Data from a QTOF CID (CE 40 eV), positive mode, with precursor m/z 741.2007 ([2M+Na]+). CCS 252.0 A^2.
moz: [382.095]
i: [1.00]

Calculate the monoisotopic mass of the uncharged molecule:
359.1052
Which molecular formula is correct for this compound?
C16H17N5O3S
Which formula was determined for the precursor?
C32H34N10NaO6S2+
